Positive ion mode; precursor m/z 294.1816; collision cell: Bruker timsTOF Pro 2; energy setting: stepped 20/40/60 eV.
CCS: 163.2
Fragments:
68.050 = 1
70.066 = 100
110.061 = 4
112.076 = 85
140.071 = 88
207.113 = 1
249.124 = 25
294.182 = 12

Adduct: [M+H]+
Formula: C15H23N3O3
Smiles: CC(=O)N1CCCC1C(=O)NCC(c1ccco1)N(C)C
